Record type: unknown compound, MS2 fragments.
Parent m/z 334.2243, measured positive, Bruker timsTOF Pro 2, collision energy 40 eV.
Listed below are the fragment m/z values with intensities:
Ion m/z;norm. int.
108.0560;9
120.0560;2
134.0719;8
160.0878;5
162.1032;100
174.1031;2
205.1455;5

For [M+H]+ the neutral molecule weighs 334.2243 - 1.0073 = 333.2170.
We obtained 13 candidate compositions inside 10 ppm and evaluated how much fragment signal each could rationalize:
C17H27N5O2 +1.6 ppm, 100%
C14H28FN5O3 -1.8 ppm, 90%
C15H32N3O3P -3.3 ppm, 8%
C15H26F3N5 +9.0 ppm, 7%
C12H25F2N9 -9.2 ppm, 7%
Fragment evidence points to C17H27N5O2; deviation +1.6 ppm, 7 rings plus double bonds.
Breaking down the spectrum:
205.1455 C11H17N4+, loss of C6H11NO2
162.1032 C9H12N3+, loss of C8H16N2O2
160.0878 C9H10N3+, loss of C8H18N2O2
134.0719 C7H8N3+, loss of C10H20N2O2
108.0560 C5H6N3+, loss of C12H22N2O2
Bond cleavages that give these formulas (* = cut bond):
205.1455 *CN(C)C1CCCN(c2cccnn2)C1
162.1032 *C1CCCN(c2cccnn2)C1
160.0878 *C1CCCN(c2cccnn2)C1
Best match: 3-{methyl[1-(pyridazin-3-yl)piperidin-3-yl]amino}-1-(morpholin-4-yl)propan-1-one (C17H27N5O2), SMILES CN(CCC(=O)N1CCOCC1)C1CCCN(c2cccnn2)C1
